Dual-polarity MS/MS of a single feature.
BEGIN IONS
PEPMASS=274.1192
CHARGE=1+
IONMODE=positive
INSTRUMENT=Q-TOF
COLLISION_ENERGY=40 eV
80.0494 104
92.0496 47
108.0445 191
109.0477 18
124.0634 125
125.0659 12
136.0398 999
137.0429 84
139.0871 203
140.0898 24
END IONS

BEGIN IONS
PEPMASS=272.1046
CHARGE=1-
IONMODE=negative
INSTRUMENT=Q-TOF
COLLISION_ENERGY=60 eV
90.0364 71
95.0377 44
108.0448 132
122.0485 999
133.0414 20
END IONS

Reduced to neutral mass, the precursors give 273.1119 from 274.1192 as [M+H]+; 273.1119 from 272.1046 as [M-H]-.
Formula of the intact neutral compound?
C14H15N3O3
What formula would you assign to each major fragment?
from the [M+H]+ precursor, 139.0871 C7H11N2O+, 136.0398 C7H6NO2+, 124.0634 C6H8N2O+, 108.0445 C6H6NO+, 80.0494 C5H6N+
Annotated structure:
COc1ccc(C)nc1NC(=O)c1ccc(C)[nH]c1=O
